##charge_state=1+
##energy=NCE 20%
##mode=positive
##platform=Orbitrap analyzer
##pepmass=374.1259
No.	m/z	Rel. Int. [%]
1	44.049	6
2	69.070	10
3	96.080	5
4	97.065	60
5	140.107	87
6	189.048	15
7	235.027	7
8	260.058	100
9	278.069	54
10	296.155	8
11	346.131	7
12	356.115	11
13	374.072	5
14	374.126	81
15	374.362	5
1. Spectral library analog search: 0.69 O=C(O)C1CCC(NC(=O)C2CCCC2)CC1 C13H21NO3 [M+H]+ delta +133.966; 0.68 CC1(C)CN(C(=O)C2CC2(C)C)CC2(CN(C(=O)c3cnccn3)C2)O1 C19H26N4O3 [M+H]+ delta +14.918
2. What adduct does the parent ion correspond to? [M+H]+
3. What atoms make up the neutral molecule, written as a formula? C19H20ClN3O3
4. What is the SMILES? O=C(c1ccnc(-c2ccc(Cl)cc2)n1)N1CCOC2(CCOCC2)C1
